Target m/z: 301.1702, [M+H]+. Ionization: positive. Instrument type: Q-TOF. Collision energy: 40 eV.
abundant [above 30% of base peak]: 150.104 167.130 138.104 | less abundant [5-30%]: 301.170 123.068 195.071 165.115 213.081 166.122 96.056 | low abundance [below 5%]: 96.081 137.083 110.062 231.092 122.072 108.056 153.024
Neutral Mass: 300.1620
Precursor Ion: C13H25N4O2S+
Fragments: 213.081 C8H13N4OS+; 195.071 C8H11N4S+; 167.130 C8H15N4+; 165.115 C8H13N4+; 150.104 C8H12N3+; 138.104 C7H12N3+; 123.068 C5H7N4+; 96.056 C4H6N3+
Formula: C13H24N4O2S
Rdbe: 4
Groups: sulfonamide
Smiles: CC(C)(C)CS(=O)(=O)NCc1nnc2n1CCCCC2
Name: 2,2-dimethyl-N-({5H,6H,7H,8H,9H-[1,2,4]triazolo[4,3-a]azepin-3-yl}methyl)propane-1-sulfonamide
